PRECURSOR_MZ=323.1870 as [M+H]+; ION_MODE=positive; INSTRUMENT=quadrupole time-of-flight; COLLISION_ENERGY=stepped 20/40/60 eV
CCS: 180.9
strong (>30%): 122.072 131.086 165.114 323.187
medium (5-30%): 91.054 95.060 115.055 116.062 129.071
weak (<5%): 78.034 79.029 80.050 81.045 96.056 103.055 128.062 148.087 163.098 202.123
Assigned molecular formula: C19H22N4O
Annotation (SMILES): O=C(Cc1ccc2c(c1)CCC2)N1CCN(c2ncccn2)CC1
